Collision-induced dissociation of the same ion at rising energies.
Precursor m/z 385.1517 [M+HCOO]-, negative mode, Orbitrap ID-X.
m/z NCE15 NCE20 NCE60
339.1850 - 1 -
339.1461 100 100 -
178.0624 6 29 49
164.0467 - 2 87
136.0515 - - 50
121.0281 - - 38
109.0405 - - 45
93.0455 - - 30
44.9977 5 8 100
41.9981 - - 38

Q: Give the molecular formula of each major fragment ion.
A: 339.1461 C18H19N4O3-; 178.0624 C8H8N3O2-; 164.0467 C7H6N3O2-; 136.0515 C6H6N3O-; 121.0281 C5H3N3O-; 41.9981 CNO-
Q: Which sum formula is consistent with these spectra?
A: C18H20N4O3
Q: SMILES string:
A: Cc1ccc(CCNC(=O)Cn2c(C)nc3onc(C)c3c2=O)cc1
Q: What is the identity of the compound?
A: 2-{3,6-DIMETHYL-4-OXO-4H,5H-[1,2]OXAZOLO[5,4-D]PYRIMIDIN-5-YL}-N-[2-(4-METHYLPHENYL)ETHYL]ACETAMIDE
